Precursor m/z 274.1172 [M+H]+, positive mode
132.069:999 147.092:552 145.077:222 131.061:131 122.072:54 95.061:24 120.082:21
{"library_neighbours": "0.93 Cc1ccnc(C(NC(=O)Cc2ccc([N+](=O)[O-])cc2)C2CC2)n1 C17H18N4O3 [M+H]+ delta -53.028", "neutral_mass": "273.1089", "formula": "C12H14F3N3O", "fragments": "132.069 C8H8N2+", "smiles": "Cc1ccnc(C(NC(=O)CC(F)(F)F)C2CC2)n1", "instrument": "Bruker timsTOF Pro 2", "collision_energy": "40 eV", "ccs": "155.9"}
